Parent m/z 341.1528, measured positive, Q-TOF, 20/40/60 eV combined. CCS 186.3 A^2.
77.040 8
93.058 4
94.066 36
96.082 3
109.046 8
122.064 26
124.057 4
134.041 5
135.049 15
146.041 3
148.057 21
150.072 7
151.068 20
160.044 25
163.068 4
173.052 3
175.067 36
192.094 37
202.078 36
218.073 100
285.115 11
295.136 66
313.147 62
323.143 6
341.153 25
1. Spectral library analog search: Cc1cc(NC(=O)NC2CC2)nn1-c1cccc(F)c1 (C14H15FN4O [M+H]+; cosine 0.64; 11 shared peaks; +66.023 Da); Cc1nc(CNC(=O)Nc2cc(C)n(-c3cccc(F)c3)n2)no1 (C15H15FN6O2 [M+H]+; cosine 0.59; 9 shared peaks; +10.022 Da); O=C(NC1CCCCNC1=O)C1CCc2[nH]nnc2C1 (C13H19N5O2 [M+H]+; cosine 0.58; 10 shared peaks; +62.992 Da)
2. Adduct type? [M+H]+
3. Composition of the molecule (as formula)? C17H17FN6O
4. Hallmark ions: 109.046 = fluorobenzyl
5. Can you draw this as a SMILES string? Fc1ccc(-n2ccc(NC(=O)C3CCc4[nH]nnc4C3)n2)c(C)c1
